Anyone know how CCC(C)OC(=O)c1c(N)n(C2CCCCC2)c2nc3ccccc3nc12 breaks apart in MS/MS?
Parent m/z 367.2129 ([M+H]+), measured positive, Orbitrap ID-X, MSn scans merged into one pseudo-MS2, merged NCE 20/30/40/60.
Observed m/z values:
peaks = [(311.1503, 1.00, "C17H19N4O2+"), (211.0616, 0.98, "C11H7N4O+"), (156.0556, 0.81), (229.0721, 0.67, "C11H9N4O2+"), (183.0666, 0.65, "C10H7N4+"), (129.0447, 0.44), (130.0400, 0.34), (102.0338, 0.22), (293.1398, 0.18, "C17H17N4O+"), (75.0229, 0.18), (147.0554, 0.16), (367.2129, 0.14, "C21H27N4O2+")]
